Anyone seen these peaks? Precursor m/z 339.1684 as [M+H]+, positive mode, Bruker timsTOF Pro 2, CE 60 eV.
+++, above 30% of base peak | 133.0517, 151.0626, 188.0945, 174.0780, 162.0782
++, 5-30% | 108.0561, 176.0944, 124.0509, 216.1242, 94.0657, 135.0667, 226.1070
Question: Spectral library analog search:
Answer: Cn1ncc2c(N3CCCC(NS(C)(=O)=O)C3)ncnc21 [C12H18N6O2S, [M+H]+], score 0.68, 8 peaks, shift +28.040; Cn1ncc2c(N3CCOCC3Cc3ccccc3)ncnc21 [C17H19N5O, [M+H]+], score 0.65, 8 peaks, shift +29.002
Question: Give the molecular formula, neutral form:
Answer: C16H18N8O
Question: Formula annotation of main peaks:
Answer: 216.1242 C11H14N5+; 188.0945 C9H10N5+; 176.0944 C8H10N5+; 174.0780 C8H8N5+; 162.0782 C7H8N5+; 133.0517 C6H5N4+; 124.0509 C5H6N3O+; 108.0561 C5H6N3+
Question: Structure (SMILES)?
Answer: Cn1ncc2c(N3CCCC(C(=O)Nc4cnccn4)C3)ncnc21
